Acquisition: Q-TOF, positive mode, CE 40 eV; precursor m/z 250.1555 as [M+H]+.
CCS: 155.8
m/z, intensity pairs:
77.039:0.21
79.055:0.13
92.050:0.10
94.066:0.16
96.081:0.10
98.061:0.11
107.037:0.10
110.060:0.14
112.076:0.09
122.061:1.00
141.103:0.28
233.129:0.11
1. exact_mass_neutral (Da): 249.1477
2. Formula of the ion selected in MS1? C13H20N3O2+
3. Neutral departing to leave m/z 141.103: C6H7NO
4. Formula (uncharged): C13H19N3O2
5. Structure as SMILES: c1ccc(CN2CCC(C(N)=O)CC2)nc1OC
